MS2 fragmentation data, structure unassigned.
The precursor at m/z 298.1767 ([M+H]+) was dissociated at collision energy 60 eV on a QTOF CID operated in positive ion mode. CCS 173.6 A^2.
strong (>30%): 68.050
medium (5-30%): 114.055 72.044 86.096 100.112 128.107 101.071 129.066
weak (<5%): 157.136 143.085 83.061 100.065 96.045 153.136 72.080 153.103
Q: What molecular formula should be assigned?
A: C14H23N3O4
Q: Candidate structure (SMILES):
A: CC(C)CN1CCN(C(=O)C2CCC(C(=O)O)N2)CC1=O
